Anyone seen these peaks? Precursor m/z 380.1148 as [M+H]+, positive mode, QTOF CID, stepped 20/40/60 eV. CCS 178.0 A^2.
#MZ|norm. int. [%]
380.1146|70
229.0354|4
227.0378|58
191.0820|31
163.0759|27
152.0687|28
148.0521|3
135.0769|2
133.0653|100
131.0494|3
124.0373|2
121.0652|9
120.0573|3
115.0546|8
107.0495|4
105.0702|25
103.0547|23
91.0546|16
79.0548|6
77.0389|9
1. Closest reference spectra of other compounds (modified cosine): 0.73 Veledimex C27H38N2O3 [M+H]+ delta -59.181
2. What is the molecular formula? C16H20F3NO4S
3. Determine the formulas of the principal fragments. 227.0378 C10H11O4S+, 163.0759 C10H11O2+, 152.0687 C6H9F3N+, 133.0653 C9H9O+, 105.0702 C8H9+
4. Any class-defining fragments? 91.0546 = benzyl/tropylium, 77.0389 = phenyl
5. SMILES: COC(=O)CCc1ccc(S(=O)(=O)N2CCCC(C(F)(F)F)C2)cc1
